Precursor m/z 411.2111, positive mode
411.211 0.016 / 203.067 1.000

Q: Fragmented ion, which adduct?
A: [M+H]+
Q: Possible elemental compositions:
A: C19H33F2O5P (+1.1 ppm), C22H24F2N6 (+1.9 ppm), C14H31FN8OS2 (-2.0 ppm), C23H32ClFO3 (+3.5 ppm); 96 CHNOPSFCl formulas within 10 ppm
Q: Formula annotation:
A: C22H24F2N6
Q: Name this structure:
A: 1-[bis(4-fluorophenyl)methyl]-4-[(1-cyclopropyl-1H-1,2,3,4-tetrazol-5-yl)methyl]piperazine
Q: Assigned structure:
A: Fc1ccc(C(c2ccc(F)cc2)N2CCN(Cc3nnnn3C3CC3)CC2)cc1
Q: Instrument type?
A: Bruker timsTOF Pro 2
Q: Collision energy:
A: 20 eV
Q: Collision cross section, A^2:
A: 196.5
